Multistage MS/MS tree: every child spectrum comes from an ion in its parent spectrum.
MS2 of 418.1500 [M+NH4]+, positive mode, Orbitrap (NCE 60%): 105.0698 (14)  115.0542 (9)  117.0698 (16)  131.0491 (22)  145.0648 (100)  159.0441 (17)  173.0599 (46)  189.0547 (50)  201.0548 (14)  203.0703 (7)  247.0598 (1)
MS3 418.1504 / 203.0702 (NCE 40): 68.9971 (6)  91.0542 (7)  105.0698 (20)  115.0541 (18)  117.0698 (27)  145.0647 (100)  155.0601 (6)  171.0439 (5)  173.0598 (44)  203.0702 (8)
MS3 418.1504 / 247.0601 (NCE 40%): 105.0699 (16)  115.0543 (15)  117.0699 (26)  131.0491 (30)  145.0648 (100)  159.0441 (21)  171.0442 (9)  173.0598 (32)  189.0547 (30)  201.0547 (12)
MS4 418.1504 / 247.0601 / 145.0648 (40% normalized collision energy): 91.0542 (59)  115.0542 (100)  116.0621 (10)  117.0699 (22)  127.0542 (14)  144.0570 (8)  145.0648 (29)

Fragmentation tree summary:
C21H24NO8+, minus C9H13NO5 gives C12H11O3+
C21H24NO8+, minus C8H13NO3 gives C13H11O5+, minus C3H2O4 gives C10H9O+
1. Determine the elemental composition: C21H20O8
2. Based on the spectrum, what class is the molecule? Lignan lactones
3. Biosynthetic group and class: Shikimates and Phenylpropanoids; Lignans; Arylnaphthalene and aryltetralin lignans
4. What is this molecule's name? 4-hydroxy-9-(4-hydroxy-3,5-dimethoxy-phenyl)-5a,6,8a,9-tetrahydro-5H-isobenzofuro[6,5-f][1,3]benzodioxol-8-one
5. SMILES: c1(C2c3cc4c(c(O)c3CC3COC(=O)C32)OCO4)cc(OC)c(O)c(OC)c1
6. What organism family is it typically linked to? Berberidaceae
